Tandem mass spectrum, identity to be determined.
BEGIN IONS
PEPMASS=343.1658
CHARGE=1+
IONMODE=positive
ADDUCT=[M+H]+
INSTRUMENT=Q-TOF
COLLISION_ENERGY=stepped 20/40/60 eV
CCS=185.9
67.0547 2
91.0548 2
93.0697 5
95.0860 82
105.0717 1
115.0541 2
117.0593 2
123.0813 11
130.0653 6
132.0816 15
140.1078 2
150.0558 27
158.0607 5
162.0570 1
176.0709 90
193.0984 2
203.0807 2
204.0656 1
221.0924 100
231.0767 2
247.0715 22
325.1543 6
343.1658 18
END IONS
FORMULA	C19H22N2O4
SMILES	O=C(O)c1ccc2c(c1)CCC(NC(=O)C1CCCC13CC3)C(=O)N2
NAME	2-oxo-3-{spiro[2.4]heptane-4-amido}-2,3,4,5-tetrahydro-1H-1-benzazepine-7-carboxylic acid
